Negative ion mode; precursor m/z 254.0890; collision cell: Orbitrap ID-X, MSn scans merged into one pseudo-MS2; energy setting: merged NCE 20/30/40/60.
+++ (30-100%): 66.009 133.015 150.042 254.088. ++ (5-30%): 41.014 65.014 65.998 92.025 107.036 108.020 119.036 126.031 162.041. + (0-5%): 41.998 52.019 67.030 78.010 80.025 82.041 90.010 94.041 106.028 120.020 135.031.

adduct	[M-H]-
candidate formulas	C9H13N5O4 (-1.9 ppm), C8H17NO8 (+3.4 ppm), C9H19ClFN3S (-3.7 ppm); 7 CHNOPSFCl formulas within 5 ppm
formula	C9H13N5O4
diagnostic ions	41.998 = cyanate
name	Ganciclovir
smiles	[nH]1c(N)nc(=O)c2ncn(COC(CO)CO)c12
